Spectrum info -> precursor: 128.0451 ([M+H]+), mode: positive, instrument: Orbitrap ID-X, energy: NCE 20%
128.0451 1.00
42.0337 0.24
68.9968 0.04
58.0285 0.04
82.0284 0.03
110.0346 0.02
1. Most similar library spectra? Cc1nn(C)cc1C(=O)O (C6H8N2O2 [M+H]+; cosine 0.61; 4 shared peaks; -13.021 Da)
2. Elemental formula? C4H5N3O2
3. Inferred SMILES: Cn1cc(C(=O)O)nn1
4. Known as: 1-methyl-1H-1,2,3-triazole-4-carboxylic acid
